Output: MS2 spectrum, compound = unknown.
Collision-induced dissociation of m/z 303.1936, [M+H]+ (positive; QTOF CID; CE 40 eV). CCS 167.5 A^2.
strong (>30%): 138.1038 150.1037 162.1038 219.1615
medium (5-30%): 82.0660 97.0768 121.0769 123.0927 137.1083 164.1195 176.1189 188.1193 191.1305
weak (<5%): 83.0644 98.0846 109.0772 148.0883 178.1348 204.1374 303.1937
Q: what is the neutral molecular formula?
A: C15H22N6O
Q: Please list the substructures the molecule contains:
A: tertiary amine, aniline nitrogen, piperazine, pyrimidine
Q: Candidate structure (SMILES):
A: Cc1noc(C2CN(c3nc(C)nc(C)c3C)CCN2C)n1
Q: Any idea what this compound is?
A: 2,4,5-trimethyl-6-[4-methyl-3-(3-methyl-1,2,4-oxadiazol-5-yl)piperazin-1-yl]pyrimidine
